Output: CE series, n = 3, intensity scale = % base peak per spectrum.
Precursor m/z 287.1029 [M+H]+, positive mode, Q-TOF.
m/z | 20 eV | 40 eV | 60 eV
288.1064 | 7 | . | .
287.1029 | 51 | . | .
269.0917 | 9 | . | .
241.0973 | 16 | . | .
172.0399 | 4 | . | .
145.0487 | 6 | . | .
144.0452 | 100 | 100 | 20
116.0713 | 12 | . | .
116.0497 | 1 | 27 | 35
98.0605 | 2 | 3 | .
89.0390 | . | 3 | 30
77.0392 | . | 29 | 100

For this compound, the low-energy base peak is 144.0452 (C9H6NO+) and the high-energy base peak is 77.0392 (C6H5+).
Which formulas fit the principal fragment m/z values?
241.0973 C14H13N2O2+; 144.0452 C9H6NO+; 116.0713 C5H10NO2+; 116.0497 C8H6N+; 77.0392 C6H5+
Neutral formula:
C15H14N2O4
Structure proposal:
O=C(O)C1CCN(C(=O)c2cc(-c3ccccc3)no2)C1
